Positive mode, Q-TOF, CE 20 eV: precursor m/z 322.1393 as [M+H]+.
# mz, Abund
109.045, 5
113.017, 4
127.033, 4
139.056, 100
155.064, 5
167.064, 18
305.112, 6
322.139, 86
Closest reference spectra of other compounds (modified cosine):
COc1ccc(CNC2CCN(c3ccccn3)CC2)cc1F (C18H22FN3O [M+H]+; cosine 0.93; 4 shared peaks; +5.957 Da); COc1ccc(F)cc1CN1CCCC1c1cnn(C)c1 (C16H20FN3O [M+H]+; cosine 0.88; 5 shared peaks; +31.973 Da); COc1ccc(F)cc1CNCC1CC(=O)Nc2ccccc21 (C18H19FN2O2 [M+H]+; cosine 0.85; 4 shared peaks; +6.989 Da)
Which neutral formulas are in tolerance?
C9H20N7O4P (+1.8 ppm), C16H20FN3OS (+2.8 ppm), C13H16FN7O2 (-9.1 ppm); 42 CHNOPSFCl formulas within 10 ppm
Identify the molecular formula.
C16H20FN3OS
Annotate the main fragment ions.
305.112 C16H18FN2OS+; 167.064 C8H11N2S+; 139.056 C8H8FO+
Give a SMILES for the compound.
COc1ccc(F)cc1CNC1CCN(c2nccs2)CC1
Identity:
N-[(5-fluoro-2-methoxyphenyl)methyl]-1-(1,3-thiazol-2-yl)piperidin-4-amine
